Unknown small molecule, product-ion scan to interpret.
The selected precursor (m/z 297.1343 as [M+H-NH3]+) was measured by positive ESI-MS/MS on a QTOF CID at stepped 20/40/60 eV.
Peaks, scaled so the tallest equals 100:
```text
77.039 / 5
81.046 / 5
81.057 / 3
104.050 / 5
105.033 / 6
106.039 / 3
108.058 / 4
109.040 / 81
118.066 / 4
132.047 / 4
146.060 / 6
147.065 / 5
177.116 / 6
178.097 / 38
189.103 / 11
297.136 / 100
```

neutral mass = 313.1539
precursor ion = C16H17N4O2+
fragments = 189.103 C11H13N2O+, 178.097 C9H12N3O+, 146.060 C9H8NO+, 109.040 C5H5N2O+, 105.033 C7H5O+
diagnostic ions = 105.033 = benzoyl; 77.039 = phenyl
formula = C16H19N5O2
rdbe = 10
groups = amide; aniline nitrogen; benzene ring; piperazine; imidazole
smiles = C1CN(c2ccc(C(N)=O)cc2)CCN1C(=O)c1c[nH]c(C)n1
